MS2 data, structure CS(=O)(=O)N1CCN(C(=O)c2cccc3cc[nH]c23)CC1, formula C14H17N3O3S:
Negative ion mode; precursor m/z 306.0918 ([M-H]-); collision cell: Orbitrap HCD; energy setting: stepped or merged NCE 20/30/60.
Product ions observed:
strong (>30%): 116.0500 185.0714 228.1135 306.0911
medium (5-30%): 41.9980 78.9728 93.9963 141.0452 159.0557
weak (<5%): 63.9619 78.9853 158.0605
